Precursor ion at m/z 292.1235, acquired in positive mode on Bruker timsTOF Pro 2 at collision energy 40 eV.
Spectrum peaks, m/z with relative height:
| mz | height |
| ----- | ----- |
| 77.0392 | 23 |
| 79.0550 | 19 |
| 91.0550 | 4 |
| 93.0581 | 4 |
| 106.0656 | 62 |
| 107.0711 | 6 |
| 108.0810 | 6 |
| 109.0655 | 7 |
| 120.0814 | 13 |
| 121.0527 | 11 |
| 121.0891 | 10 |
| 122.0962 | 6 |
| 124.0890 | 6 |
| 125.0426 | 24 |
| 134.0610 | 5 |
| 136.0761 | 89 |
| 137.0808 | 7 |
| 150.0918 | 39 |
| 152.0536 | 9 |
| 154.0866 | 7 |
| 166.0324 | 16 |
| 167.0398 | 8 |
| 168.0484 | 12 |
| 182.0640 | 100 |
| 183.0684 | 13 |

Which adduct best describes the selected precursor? [M+H]+
Mass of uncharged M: 291.1154
Elemental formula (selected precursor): C13H18N5OS+
Assign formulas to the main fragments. 182.0640 C9H12NOS+; 166.0324 C8H8NOS+; 150.0918 C9H12NO+; 136.0761 C8H10NO+; 106.0656 C7H8N+
Peak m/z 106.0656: C7H8N+
Which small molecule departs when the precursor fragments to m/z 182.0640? C4H6N4
Predicted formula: C13H17N5OS
rdbe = 8
Which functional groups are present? methoxy; thioether; pyridine
Predicted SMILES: COc1c(C)cnc(CSc2nnnn2C2CC2)c1C
